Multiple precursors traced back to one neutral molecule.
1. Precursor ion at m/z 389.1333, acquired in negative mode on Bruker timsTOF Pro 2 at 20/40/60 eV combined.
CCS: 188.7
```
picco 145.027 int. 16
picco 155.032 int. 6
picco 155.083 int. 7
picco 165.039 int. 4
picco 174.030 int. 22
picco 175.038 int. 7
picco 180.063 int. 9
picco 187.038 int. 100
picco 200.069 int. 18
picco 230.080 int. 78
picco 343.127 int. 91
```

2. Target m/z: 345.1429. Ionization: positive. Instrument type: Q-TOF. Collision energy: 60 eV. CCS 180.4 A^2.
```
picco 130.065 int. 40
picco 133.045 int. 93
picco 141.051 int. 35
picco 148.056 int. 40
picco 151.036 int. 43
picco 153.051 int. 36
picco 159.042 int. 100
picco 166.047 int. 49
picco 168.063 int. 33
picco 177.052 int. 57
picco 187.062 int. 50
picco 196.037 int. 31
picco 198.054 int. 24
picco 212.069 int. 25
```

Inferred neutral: 344.1351 from 389.1333 as [M+HCOO]-; 344.1356 from 345.1429 as [M+H]+
{"formula": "C16H19F3N2O3", "fragments": "from the [M+HCOO]- precursor, 343.127 C16H18F3N2O3-, 230.080 C11H11F3NO-, 200.069 C10H9F3N-, 187.038 C9H6F3O-, 174.030 C8H5F3O-", "smiles": "O=C(NC1CCOC1)N1CCOC(c2ccc(C(F)(F)F)cc2)C1"}
